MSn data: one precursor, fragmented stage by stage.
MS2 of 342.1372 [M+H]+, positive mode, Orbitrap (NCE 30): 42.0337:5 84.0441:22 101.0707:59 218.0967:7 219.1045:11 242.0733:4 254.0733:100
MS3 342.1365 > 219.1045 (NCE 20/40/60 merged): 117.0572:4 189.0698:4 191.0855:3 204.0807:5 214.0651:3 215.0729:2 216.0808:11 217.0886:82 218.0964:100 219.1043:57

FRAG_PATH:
C19H21ClN3O+ -(C3H8ClN2O)-> C16H13N+
Question: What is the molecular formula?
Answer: C19H20ClN3O
Question: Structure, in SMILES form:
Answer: NC(=O)CCNCC(c1ccccc1Cl)c1c[nH]c2ccccc12
